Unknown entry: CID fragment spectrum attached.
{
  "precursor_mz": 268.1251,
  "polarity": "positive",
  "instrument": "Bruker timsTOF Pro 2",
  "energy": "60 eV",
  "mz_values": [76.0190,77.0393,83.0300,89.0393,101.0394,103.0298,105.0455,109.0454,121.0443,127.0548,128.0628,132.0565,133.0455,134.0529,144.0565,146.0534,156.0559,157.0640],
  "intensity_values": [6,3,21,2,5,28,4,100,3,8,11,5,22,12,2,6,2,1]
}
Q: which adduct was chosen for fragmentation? [M+H]+
Molecular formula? C16H14FN3
Report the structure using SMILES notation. N#Cc1ccc(N2CCCC2c2ccc(F)cc2)nc1
